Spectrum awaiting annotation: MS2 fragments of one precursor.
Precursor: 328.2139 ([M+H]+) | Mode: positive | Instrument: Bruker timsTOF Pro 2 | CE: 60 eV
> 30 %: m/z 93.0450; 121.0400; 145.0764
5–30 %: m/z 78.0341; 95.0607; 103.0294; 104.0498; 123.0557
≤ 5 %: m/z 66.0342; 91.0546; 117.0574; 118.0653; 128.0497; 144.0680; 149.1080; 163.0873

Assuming [M+H]+, what neutral mass results? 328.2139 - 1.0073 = 327.2066 Da.
Filtering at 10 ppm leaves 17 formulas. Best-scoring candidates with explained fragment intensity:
C15H26FN5O2 -1.3 ppm, 55%
C18H25N5O +2.2 ppm, 100%
C16H30N3O2P -2.9 ppm, 55%
C17H30ClN3O -3.4 ppm, 32%
C15H29N5OS -8.1 ppm, 54%
Formula C18H25N5O matches the most product ion signal (+2.2 ppm, 9 rings plus double bonds).
Product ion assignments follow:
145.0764 C9H9N2+, loss of C9H17N3O
123.0557 C6H7N2O+, loss of C12H19N3
121.0400 C6H5N2O+, loss of C12H21N3
118.0653 C8H8N+, loss of C10H18N4O
104.0498 C7H6N+, loss of C11H20N4O
103.0294 C6H3N2+, loss of C12H23N3O
95.0607 C5H7N2+, loss of C13H19N3O
93.0450 C5H5N2+, loss of C13H21N3O
78.0341 C5H4N+, loss of C13H22N4O
Each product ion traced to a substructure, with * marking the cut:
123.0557 *Nc1ncccc1C(*)=O
121.0400 *Nc1ncccc1C(*)=O
95.0607 *Cc1cnn(C)c1
93.0450 *Cc1cnn(C)c1
ID: CC(C)Nc1ncccc1C(=O)N1CCC(Cc2cnn(C)c2)C1  FORMULA: C18H25N5O
